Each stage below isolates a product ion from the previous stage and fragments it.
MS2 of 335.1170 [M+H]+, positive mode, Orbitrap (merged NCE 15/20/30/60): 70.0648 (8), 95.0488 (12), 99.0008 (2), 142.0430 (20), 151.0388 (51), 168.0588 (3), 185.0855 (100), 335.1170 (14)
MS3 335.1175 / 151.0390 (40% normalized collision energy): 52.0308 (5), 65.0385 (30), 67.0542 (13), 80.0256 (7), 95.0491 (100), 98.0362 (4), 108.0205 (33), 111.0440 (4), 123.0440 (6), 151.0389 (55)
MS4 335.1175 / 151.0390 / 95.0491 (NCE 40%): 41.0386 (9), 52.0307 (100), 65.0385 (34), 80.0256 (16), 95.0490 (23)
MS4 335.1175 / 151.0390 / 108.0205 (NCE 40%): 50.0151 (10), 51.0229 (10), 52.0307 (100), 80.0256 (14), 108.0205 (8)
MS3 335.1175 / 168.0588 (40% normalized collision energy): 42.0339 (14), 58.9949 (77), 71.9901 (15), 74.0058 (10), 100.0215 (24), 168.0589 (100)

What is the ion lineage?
C15H19N4O3S+, minus C7H12N4S gives C8H7O3+, minus C2O2 gives C6H7O+
C15H19N4O3S+, minus C7H12N4S gives C8H7O3+, minus C2H3O gives C6H4O2+
C15H19N4O3S+, minus C8H9NO3 gives C7H10N3S+
1. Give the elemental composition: C15H18N4O3S
2. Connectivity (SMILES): COc1ccc(C(=O)N2CCN(c3nnc(C)s3)CC2)c(O)c1
